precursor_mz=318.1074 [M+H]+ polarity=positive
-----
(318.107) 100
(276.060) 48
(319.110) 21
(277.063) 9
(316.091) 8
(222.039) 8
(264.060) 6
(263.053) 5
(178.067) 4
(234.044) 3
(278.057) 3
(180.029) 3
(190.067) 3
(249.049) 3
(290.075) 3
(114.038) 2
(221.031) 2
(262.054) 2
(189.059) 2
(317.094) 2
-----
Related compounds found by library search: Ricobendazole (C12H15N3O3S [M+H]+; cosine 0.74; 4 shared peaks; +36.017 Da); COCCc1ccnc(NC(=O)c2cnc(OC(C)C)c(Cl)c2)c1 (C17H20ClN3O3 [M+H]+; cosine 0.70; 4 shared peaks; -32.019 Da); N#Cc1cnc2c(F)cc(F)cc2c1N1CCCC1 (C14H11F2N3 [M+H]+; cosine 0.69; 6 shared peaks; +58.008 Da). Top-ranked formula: C16H16FN3OS. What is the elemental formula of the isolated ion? C16H17FN3OS+. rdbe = 10. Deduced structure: O=C1CCc2cc(-c3csc(N4CCCC4)n3)c(F)cc2N1. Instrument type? Bruker timsTOF Pro 2. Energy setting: 40 eV. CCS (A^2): 174.6.
